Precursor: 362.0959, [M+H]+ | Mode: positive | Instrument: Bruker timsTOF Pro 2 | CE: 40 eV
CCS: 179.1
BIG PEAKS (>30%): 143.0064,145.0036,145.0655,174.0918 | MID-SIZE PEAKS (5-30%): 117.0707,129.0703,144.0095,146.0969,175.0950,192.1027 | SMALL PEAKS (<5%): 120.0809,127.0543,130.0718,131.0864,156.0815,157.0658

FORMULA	C19H17ClFNO3
RDBE	11
SMILES	O=C(O)C1CN(C(=O)Cc2c(F)cccc2Cl)CC1c1ccccc1
